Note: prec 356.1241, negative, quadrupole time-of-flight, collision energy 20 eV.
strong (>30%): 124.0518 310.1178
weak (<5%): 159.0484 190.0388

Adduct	[M+HCOO]-
Formula	C15H16F3N3O
Fragments	310.1178 C15H15F3N3O-, 124.0518 C5H6N3O-
Neutral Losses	CH2O2 (formic acid from the adduct) to 310.1178
Smiles	CC(Cc1ccccc1C(F)(F)F)NC(=O)Cc1ncc[nH]1
